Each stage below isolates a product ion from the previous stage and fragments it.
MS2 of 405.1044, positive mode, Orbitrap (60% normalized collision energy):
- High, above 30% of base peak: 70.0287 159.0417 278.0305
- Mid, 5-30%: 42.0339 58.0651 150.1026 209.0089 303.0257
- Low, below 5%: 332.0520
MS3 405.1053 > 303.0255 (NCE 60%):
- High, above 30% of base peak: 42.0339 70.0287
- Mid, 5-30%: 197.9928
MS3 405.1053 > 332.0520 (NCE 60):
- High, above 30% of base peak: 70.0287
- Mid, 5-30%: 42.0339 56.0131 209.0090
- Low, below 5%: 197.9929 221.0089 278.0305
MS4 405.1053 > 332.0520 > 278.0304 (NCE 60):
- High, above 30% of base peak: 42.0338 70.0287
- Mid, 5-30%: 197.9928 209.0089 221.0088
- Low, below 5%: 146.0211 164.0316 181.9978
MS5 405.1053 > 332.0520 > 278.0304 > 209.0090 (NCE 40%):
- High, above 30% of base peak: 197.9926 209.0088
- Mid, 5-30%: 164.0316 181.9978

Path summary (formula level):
C15H17ClF3N6O2+ -(C4H10N2O)-> C11H7ClF3N4O+
C15H17ClF3N6O2+ -(C3H7NO)-> C12H10ClF3N5O+
ADDUCT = [M+H]+
FORMULA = C15H16ClF3N6O2
SMILES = CN(C)C(=O)Cn1nc2n(c1=O)CCN(c1ncc(C(F)(F)F)cc1Cl)C2
